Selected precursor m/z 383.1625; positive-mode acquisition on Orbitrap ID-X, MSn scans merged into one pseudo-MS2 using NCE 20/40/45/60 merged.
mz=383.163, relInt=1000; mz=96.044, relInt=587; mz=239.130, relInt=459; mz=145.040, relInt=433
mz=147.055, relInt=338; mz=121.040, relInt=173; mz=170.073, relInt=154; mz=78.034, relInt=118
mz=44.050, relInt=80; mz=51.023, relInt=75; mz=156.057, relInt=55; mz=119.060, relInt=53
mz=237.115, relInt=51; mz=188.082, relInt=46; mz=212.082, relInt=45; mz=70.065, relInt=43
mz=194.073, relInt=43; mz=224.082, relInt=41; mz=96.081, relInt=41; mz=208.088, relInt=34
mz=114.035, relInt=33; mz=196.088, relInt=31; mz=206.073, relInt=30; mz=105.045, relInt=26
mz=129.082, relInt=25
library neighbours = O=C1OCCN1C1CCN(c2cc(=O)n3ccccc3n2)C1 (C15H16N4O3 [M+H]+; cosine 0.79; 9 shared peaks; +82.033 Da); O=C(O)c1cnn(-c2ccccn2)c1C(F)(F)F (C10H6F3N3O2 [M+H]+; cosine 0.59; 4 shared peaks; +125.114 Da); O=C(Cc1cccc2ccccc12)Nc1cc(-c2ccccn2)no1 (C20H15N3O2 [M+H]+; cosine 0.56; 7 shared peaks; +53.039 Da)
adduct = [M+H]+
neutral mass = 382.1554
formula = C19H19FN6O2
smiles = Cc1nc(N2CC3CN(c4cc(=O)n5ccccc5n4)CC3C2)[nH]c(=O)c1F
